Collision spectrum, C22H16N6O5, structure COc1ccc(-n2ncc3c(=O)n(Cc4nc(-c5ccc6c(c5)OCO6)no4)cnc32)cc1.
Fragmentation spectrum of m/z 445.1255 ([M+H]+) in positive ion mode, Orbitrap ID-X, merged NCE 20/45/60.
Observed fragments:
**large (> 30 %)** 198.0660, 216.0767, 225.0770, 226.0611, 255.0874, 283.0830, 445.1255
**medium (5–30 %)** 175.0502, 201.0532, 228.0766, 244.0714, 273.0981
